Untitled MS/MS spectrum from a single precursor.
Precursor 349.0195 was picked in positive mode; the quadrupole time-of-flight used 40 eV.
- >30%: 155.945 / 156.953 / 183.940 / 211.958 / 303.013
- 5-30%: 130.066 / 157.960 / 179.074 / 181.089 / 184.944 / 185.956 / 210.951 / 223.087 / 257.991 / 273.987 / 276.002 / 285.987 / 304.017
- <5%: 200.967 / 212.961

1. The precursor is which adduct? [M+H]+
2. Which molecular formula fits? C15H13BrN2O3
3. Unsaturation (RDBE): 10
4. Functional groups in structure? carboxylic acid, amide, benzene ring, pyridine, aryl bromide
5. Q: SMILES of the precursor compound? O=C(NC(Cc1ccccc1)C(=O)O)c1cncc(Br)c1
